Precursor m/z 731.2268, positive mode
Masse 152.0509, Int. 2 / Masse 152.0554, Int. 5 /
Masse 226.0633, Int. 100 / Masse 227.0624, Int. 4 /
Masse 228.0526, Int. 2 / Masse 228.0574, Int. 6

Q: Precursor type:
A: [2M+Na]+
Q: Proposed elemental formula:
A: C15H22N4O2S2
Q: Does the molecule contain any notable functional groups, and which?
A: sulfonamide, imidazole, thiazole
Q: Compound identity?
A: N-methyl-N-(2-methyl-4,5,6,7-tetrahydro-1,3-benzothiazol-7-yl)-2-(propan-2-yl)-1H-imidazole-4-sulfonamide
Q: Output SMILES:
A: Cc1nc2c(s1)C(N(C)S(=O)(=O)c1c[nH]c(C(C)C)n1)CCC2
Q: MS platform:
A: Bruker timsTOF Pro 2
Q: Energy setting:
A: 60 eV
Q: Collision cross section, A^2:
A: 255.6
